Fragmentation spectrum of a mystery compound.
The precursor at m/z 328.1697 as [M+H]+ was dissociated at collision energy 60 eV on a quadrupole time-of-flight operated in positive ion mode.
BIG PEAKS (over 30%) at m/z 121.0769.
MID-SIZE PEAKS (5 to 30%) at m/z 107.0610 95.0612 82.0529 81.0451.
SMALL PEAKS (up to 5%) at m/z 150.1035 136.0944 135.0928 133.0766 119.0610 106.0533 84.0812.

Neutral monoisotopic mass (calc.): 327.1617
Calculated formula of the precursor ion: C15H26N3O3S+
Give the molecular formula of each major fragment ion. 150.1035 C8H12N3+, 135.0928 C8H11N2+, 121.0769 C7H9N2+, 119.0610 C7H7N2+, 107.0610 C6H7N2+, 95.0612 C5H7N2+, 82.0529 C4H6N2+, 81.0451 C4H5N2+
m/z 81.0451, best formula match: C4H5N2+
From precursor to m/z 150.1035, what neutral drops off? C7H14O3S
So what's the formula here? C15H25N3O3S
Hydrogen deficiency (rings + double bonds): 5
Substructures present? sulfonamide; imidazole
Predicted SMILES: CN(CC1CCc2nccn2C1)S(=O)(=O)CCC1CCCO1
